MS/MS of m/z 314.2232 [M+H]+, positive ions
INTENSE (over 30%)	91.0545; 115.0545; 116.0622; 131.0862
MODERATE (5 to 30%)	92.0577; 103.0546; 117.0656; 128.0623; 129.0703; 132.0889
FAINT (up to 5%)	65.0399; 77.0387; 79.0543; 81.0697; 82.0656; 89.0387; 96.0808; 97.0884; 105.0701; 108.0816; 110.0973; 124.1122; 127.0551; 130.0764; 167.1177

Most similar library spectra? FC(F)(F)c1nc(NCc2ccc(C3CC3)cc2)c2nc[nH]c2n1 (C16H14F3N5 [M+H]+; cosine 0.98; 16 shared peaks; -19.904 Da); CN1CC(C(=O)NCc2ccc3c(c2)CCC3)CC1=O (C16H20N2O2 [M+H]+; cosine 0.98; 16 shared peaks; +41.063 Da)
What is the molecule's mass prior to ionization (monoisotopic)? 313.2154
Provide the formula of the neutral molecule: C19H27N3O
Precursor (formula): C19H28N3O+
Assigned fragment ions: 131.0862 C10H11+; 129.0703 C10H9+; 116.0622 C9H8+; 115.0545 C9H7+; 91.0545 C7H7+
Exam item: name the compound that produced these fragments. N-[(4-cyclopropylphenyl)methyl]-7-methyl-2,7-diazaspiro[4.4]nonane-2-carboxamide
Proposed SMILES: CN1CCC2(CCN(C(=O)NCc3ccc(C4CC4)cc3)C2)C1
Instrument: Bruker timsTOF Pro 2
CE: 60 eV
Collision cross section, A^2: 176.5
